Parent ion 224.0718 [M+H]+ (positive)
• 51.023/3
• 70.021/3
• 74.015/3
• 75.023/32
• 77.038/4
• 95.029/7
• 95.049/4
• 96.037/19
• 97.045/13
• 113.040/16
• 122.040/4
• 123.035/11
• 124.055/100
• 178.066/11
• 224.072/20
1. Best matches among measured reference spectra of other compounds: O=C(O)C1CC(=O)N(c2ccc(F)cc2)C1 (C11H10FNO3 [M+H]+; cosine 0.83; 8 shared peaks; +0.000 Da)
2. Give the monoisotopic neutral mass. 223.0645
3. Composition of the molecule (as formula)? C11H10FNO3
4. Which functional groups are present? carboxylic acid; lactam; benzene ring; aryl fluoride
5. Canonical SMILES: O=C(O)C1CC(=O)N(c2cccc(F)c2)C1
6. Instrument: Orbitrap ID-X, MSn scans merged into one pseudo-MS2
7. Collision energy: stepped or merged NCE 20/30/40/60
